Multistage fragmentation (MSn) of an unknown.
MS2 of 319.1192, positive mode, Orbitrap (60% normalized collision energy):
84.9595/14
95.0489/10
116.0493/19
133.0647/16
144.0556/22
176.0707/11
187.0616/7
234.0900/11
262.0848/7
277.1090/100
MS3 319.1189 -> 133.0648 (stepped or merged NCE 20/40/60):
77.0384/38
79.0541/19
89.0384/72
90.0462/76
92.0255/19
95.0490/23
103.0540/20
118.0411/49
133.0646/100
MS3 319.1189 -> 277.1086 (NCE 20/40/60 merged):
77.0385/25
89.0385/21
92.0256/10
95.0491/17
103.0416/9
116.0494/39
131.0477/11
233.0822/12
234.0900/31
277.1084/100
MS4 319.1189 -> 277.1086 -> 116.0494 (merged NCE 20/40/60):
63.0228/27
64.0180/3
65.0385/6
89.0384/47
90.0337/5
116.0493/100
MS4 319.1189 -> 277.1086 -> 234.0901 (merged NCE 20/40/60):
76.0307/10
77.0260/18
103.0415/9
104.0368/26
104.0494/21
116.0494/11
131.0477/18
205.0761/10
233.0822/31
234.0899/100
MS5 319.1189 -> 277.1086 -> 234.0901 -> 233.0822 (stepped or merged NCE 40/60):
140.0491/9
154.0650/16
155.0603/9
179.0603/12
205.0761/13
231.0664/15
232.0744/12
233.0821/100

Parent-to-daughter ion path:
C18H15N4O2+ -(C2H2O)-> C16H13N4O+
adduct	[M+H]+
formula	C18H14N4O2
smiles	COc1cccc(-c2cc(=O)n3[nH]c(-c4ccccc4)nc3n2)c1
